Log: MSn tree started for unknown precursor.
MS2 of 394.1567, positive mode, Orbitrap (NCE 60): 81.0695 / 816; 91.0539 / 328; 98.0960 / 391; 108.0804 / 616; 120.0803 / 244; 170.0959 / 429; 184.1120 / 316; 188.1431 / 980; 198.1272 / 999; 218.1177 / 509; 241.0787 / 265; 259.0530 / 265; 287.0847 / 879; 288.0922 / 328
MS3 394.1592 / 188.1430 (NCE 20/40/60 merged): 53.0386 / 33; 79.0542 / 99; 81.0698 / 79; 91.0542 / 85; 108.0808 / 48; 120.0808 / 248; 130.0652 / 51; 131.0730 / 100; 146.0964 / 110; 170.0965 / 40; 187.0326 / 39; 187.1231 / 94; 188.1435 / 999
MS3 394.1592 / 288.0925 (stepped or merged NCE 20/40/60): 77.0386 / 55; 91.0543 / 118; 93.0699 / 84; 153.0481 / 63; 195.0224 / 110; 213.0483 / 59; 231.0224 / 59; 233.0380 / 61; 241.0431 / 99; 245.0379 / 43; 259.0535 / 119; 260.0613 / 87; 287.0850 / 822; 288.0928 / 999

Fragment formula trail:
C22H24N3O2S+, minus C7H8N gives C15H16N2O2S+
adduct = [M+H]+
formula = C22H23N3O2S
smiles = Cc1cccc(NC2=NC(=S)N(c3cccc(C(=O)O)c3)C23CCCCC3)c1
